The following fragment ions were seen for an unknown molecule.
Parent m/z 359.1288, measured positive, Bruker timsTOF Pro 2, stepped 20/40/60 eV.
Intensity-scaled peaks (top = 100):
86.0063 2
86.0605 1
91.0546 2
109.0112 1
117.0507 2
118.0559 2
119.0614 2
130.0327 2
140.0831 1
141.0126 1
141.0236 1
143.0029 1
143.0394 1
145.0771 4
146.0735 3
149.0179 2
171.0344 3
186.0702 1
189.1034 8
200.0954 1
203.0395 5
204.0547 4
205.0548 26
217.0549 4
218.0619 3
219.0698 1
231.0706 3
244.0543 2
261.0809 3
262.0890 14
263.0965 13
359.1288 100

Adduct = [M+H]+
Formula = C16H18N6O2S
Smiles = Cc1nc(CSc2nnc(N3CCOCC3)n2-c2ccccc2)no1
Name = 4-(5-{[(5-methyl-1,2,4-oxadiazol-3-yl)methyl]sulfanyl}-4-phenyl-4H-1,2,4-triazol-3-yl)morpholine
